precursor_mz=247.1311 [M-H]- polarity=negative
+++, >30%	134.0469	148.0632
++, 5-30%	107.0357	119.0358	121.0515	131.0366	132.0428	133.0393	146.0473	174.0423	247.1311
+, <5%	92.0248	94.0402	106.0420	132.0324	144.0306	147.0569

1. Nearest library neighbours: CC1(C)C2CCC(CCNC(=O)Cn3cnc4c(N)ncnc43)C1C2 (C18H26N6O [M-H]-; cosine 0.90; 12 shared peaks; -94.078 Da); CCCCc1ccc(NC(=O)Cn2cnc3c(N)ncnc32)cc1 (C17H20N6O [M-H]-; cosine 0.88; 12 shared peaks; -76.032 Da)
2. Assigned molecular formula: C11H16N6O
3. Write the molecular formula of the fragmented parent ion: C11H15N6O-
4. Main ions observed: 174.0423 C7H4N5O-; 148.0632 C6H6N5-; 134.0469 C5H4N5-; 121.0515 C5H5N4-; 119.0358 C5H3N4-
5. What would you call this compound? 2-(6-amino-9H-purin-9-yl)-N-(butan-2-yl)acetamide
6. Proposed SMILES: CCC(C)NC(=O)Cn1cnc2c(N)ncnc21
7. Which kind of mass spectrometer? Bruker timsTOF Pro 2
8. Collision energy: stepped 20/40/60 eV
9. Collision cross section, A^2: 158.9
